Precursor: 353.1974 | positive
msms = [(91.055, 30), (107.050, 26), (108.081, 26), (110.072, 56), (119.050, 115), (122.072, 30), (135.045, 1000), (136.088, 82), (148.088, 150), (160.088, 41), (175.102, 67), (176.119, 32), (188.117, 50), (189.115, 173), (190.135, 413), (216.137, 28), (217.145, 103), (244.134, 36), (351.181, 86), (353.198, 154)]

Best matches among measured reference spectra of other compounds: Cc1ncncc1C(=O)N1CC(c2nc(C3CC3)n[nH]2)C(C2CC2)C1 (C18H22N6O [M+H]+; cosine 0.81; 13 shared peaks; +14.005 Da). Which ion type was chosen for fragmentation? [M+H]+. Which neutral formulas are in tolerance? C20H24N4O2 (+0.6 ppm), C12H25F5N4O2 (+1.0 ppm), C19H29ClN2O2 (-4.6 ppm), C15H30FN2O4P (-7.4 ppm); 39 CHNOPSFCl formulas within 10 ppm. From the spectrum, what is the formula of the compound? C20H24N4O2. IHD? 11. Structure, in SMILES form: O=C(O)c1cccc(CN2CC(c3nc(C4CC4)n[nH]3)C(C3CC3)C2)c1. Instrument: Bruker timsTOF Pro 2. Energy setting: 40 eV. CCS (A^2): 187.0.
